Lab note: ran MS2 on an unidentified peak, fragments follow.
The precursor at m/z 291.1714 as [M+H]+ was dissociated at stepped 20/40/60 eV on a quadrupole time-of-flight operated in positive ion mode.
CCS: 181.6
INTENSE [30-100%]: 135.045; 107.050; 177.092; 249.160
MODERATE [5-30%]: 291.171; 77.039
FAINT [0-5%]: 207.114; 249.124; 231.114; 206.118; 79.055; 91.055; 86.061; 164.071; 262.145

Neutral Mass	290.1630
Precursor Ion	C16H23N2O3+
Formula	C16H22N2O3
Rdbe	7
Smiles	CC(C)OC(=O)c1ccc(CN2CCNC(=O)CC2)cc1
